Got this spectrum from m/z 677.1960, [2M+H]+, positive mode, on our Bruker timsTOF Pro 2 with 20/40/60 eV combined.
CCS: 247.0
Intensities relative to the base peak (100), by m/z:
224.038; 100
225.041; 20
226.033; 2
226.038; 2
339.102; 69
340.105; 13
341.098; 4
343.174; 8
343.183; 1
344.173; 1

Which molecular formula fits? C15H18N2O5S
Fragmentation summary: 224.038 C10H10NO3S+
Structure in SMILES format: O=C(O)C1CCCN1C(=O)c1ccc(N2CCCS2(=O)=O)cc1
